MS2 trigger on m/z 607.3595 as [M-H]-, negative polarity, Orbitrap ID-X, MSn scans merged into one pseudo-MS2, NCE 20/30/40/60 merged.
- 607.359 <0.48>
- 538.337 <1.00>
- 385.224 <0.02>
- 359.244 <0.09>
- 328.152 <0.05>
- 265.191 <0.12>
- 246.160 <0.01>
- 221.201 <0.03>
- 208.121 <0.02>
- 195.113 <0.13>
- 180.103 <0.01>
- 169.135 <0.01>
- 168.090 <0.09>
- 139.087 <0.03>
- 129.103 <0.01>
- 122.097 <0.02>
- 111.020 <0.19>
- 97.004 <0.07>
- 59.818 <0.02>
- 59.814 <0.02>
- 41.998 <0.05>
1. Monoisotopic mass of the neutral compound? 608.3686
2. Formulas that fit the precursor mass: C33H48N6O5 (-3.0 ppm), C30H51F3N2O7 (+3.2 ppm), C36H52N2O4S (+3.3 ppm); 147 CHNOPSFCl formulas within 5 ppm
3. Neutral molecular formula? C33H48N6O5
4. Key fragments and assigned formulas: 538.337 C30H44N5O4-, 359.244 C20H31N4O2-, 265.191 C15H25N2O2-, 195.113 C10H15N2O2-, 111.020 C4H3N2O2-, 41.998 CNO-
5. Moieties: amide; primary amine; benzene ring; piperidine
6. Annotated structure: C(NC(=O)C(NC(=O)C(CC1CCCCC1)NC(=O)c1ccno1)C(C)CC)c1cccc(C(=O)N2CCC(CN)CC2)c1
